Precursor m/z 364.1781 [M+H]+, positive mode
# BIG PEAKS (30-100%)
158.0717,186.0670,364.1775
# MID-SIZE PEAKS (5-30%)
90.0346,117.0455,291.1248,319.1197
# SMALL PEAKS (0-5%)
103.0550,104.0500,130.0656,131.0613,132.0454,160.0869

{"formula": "C20H21N5O2", "fragments": "319.1197 C18H15N4O2+; 291.1248 C17H15N4O+; 186.0670 C10H8N3O+; 158.0717 C9H8N3+; 90.0346 C6H4N+", "rdbe": "13", "groups": "amide; benzene ring", "smiles": "Cc1nnc(-c2ccc(C(=O)Nc3ccc(CC(=O)N(C)C)cc3)cc2)[nH]1", "instrument": "Bruker timsTOF Pro 2", "collision_energy": "stepped 20/40/60 eV"}
